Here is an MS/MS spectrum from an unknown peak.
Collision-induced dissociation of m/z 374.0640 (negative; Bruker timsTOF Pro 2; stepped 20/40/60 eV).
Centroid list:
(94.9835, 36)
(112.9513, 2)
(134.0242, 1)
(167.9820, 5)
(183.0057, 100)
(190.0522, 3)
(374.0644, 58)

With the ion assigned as [M-H]-, the free molecule has mass 374.0640 + 1.0073 = 375.0713.
Candidate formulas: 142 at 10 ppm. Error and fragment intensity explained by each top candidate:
C17H17N3O3S2 +0.4 ppm, 100%
C9H19ClFN7O2S2 -0.4 ppm, 100%
C17H15ClFN5S -2.1 ppm, 100%
C12H18ClN7OS2 +2.7 ppm, 100%
C14H18FN3O4S2 -2.7 ppm, 100%
Tie-break: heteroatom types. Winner C17H17N3O3S2 (+0.4 ppm, RDBE 11); runner-up C17H15ClFN5S needs more element kinds.
Key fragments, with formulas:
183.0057 C7H7N2S2-, loss of C10H9NO3
167.9820 C6H4N2S2-, loss of C11H12NO3
Verdict: N-(3,4-dihydro-2H-1,5-benzodioxepin-7-yl)-2-(dimethylamino)thieno[2,3-d][1,3]thiazole-5-carboxamide, formula C17H17N3O3S2, SMILES CN(C)c1nc2sc(C(=O)Nc3ccc4c(c3)OCCCO4)cc2s1.
